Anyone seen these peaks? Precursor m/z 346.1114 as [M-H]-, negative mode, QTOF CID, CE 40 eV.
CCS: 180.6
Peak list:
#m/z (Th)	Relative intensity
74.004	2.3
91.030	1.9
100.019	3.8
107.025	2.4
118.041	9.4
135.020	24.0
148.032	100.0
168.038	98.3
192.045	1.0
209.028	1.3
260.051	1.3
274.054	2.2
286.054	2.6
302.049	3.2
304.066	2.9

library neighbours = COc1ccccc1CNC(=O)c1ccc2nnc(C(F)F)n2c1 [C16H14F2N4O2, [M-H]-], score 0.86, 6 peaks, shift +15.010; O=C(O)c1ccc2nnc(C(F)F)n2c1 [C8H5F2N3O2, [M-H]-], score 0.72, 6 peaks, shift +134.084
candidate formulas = C16H15F2N5O2 (-2.0 ppm), C10H23ClFN5O3S (-2.1 ppm), C8H17ClF3N9O (-2.9 ppm), C15H20ClF2N3O2 (-7.3 ppm), C10H18ClN9O3 (-9.9 ppm); 71 CHNOPSFCl formulas within 10 ppm
formula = C16H15F2N5O2
name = 3-(difluoromethyl)-N-[2-(propan-2-yloxy)pyridin-3-yl]-[1,2,4]triazolo[4,3-a]pyridine-6-carboxamide
smiles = CC(C)Oc1ncccc1NC(=O)c1ccc2nnc(C(F)F)n2c1
